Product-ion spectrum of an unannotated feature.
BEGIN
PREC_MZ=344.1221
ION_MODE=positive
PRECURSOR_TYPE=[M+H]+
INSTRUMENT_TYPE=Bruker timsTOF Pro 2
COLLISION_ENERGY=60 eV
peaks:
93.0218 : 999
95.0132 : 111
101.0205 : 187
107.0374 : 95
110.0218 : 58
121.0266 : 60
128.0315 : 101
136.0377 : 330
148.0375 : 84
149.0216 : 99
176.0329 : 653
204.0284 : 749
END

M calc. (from [M+H]+): 344.1221 - 1.0073 = 343.1148 Da
71 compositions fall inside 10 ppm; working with C15H16F3N3O3 (+1.3 ppm; RDBE 8).
Reading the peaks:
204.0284 C8H5F3NO2+, loss of C7H12N2O
176.0329 C7H5F3NO+, loss of C8H12N2O2
148.0375 C6H5F3N+, loss of C9H12N2O3
101.0205 C2H4F3O+, loss of C13H13N3O2
Fragment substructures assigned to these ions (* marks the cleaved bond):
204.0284 *C(=O)c1ccc(OCC(F)(F)F)nc1
176.0329 *c1ccc(OCC(F)(F)F)nc1
101.0205 *OCC(F)(F)F
Conclusion: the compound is O=C1NCC2C1CCCN2C(=O)c1ccc(OCC(F)(F)F)nc1, formula C15H16F3N3O3.
Note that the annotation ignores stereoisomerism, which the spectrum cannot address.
